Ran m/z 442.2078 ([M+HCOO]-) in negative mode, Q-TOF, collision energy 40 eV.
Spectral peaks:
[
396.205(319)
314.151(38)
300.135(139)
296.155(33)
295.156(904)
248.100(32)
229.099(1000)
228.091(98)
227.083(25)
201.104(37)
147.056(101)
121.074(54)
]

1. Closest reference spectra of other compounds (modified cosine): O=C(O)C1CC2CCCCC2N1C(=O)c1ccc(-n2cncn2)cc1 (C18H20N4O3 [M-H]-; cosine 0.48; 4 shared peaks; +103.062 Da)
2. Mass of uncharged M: 397.2114
3. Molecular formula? C21H27N5O3
4. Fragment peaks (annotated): 396.205 C21H26N5O3-, 314.151 C17H20N3O3-, 300.135 C16H18N3O3-, 295.156 C17H19N4O-, 229.099 C13H13N2O2-, 201.104 C12H13N2O-, 147.056 C8H7N2O-
5. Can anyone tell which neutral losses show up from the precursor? CH2O2 (formic acid from the adduct) to 396.205
6. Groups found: amide; lactam; methoxy; pyridine; imidazole
7. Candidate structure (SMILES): c1cccc(C2(CNC(=O)C3CC(=O)N(CCOC)C3c3nccn3C)CC2)n1
